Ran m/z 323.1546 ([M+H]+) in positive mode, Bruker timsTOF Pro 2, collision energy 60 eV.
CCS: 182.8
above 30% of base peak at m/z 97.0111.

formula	C15H22N4O2S
precursor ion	C15H23N4O2S+
fragments	97.0111 C5H5S+
smiles	CC(C)(C)CC(O)CNC(=O)c1cn(Cc2cccs2)nn1
